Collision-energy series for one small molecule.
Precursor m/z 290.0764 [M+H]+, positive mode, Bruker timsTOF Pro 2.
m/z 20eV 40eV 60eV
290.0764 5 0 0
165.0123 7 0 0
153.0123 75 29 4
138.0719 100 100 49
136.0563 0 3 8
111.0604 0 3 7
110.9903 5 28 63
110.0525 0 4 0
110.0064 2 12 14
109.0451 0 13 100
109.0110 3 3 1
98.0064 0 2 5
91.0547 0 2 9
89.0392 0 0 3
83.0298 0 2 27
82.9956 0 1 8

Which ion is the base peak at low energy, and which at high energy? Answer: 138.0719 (C8H9FN+) and 109.0451 (C7H6F+), respectively.
1. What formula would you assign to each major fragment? 153.0123 C6H5N2OS+; 138.0719 C8H9FN+; 109.0451 C7H6F+
2. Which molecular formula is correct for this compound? C14H12FN3OS
3. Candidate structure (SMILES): Cc1ccc(F)cc1NCc1nnc(-c2cccs2)o1
